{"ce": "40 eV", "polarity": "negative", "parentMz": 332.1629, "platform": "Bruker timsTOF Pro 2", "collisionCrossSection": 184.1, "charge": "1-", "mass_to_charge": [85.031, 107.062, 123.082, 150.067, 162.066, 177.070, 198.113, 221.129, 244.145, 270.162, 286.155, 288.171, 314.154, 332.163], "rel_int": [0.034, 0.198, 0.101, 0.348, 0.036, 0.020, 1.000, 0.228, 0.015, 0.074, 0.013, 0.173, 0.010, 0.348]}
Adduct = [M-H]-
Formula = C17H23N3O4
Fragments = 198.113 C10H16NO3-; 150.067 C7H8N3O-; 107.062 C6H7N2-
Smiles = O=C(O)C1CCC(C2CCN(C(=O)c3cc(C4CC4)[nH]n3)CC2)O1
Name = (2R,5S)-5-[1-(5-cyclopropyl-1H-pyrazole-3-carbonyl)piperidin-4-yl]oxolane-2-carboxylic acid
